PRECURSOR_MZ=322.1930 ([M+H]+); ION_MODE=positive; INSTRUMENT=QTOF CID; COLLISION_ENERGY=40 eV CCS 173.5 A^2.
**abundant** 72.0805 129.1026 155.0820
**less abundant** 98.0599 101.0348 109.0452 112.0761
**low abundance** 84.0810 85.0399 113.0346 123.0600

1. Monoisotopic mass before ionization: 321.1853
2. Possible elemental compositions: C17H24FN3O2 (+1.5 ppm), C15H29FNO3P (-3.7 ppm), C14H28FN3O2S (-9.0 ppm); 17 CHNOPSFCl formulas within 10 ppm
3. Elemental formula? C17H24FN3O2
4. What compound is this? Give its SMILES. CC(C)(CNC(=O)NCC(=O)N1CCCC1)c1cccc(F)c1
